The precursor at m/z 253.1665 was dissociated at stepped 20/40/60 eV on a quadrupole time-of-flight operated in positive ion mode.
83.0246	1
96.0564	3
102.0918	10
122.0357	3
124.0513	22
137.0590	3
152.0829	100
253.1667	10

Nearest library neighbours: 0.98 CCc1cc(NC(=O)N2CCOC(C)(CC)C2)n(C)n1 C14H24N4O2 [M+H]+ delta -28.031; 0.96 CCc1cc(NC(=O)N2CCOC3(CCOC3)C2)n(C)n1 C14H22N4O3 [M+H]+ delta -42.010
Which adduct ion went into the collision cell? [M+H]+
What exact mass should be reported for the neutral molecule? 252.1586
Empirical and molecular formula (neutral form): C12H20N4O2
Fragmentation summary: 152.0829 C7H10N3O+, 124.0513 C5H6N3O+, 102.0918 C5H12NO+
Structural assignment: CCc1cc(NC(=O)N2CCC(CO)C2)n(C)n1
